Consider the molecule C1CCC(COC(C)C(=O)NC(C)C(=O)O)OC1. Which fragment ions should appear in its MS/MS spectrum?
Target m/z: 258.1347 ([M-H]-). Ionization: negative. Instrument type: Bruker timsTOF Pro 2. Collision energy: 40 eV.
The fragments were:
n|m/z|intensity
1|88.0410|100
2|95.0519|4
3|98.0601|8
4|113.0619|3
5|114.0554|10
6|115.0759|5
7|258.1360|4
Collision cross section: 165.2
